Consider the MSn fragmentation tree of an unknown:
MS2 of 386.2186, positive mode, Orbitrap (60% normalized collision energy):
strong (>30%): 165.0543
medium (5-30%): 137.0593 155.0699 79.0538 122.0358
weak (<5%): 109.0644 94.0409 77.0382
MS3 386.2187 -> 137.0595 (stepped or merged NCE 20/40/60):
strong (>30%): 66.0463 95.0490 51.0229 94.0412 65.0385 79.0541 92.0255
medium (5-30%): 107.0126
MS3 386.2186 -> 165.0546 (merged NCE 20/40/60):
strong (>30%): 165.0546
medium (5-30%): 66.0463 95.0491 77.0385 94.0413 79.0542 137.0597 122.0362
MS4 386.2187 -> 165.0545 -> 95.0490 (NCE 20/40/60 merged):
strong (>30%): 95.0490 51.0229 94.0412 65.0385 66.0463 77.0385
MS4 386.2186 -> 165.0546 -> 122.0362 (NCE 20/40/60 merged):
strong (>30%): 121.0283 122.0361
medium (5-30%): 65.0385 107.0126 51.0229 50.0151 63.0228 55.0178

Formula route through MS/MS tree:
C20H28N5O3+ -(C12H19N5O)-> C8H9O2+
C20H28N5O3+ -(C11H19N5)-> C9H9O3+ -(C3H2O2)-> C6H7O+
C20H28N5O3+ -(C11H19N5)-> C9H9O3+ -(C2H3O)-> C7H6O2+
Precursor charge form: [M+H]+
Formula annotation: C20H27N5O3
Molecular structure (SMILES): CCNc1cc(C)nc(N2CCN(C(=O)c3ccc(OC)c(OC)c3)CC2)n1
